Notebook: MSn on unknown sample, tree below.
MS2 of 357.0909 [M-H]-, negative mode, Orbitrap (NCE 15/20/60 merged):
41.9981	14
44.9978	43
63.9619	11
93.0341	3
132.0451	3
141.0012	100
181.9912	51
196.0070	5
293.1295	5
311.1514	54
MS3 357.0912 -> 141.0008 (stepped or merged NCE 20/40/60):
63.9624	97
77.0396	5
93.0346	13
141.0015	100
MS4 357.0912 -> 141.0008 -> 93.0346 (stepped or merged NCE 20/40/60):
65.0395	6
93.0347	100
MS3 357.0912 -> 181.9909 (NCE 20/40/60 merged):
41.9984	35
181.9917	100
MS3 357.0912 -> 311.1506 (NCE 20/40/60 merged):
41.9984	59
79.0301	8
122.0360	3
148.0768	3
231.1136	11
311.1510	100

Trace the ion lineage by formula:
C18H17N2O4S- -(C12H12N2O2)-> C6H5O2S- -(OS)-> C6H5O-
C18H17N2O4S- -(C11H13NO)-> C7H4NO3S-
Question: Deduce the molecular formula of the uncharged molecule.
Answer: C18H18N2O4S
Question: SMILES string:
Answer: CC(Cc1ccccc1)NC(=O)CN1C(=O)c2ccccc2S1(=O)=O
Question: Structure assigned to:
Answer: 2-(1,1-dioxido-3-oxo-1,2-benzisothiazol-2(3H)-yl)-N-(1-methyl-2-phenylethyl)acetamide
